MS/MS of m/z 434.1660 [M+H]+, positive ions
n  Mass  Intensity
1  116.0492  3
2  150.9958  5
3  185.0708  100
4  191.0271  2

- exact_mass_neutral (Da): 433.1572
- Formulas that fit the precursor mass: C15H27F3N3O6P (-0.5 ppm), C23H23N5O2S (+3.4 ppm), C21H25FN3O4P (+4.7 ppm); 86 CHNOPSFCl formulas within 5 ppm
- Molecular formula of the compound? C23H23N5O2S
- Main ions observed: 185.0708 C11H9N2O+, 150.9958 C6H3N2OS+
- The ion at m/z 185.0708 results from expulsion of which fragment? C12H15N3OS
- Calc. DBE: 15
- Putative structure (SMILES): Cn1nc(-c2ccccc2)cc1C(=O)N1CCCC(Cc2nc(-c3ccsc3)no2)C1
- MS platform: Orbitrap ID-X
- Collision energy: NCE 45
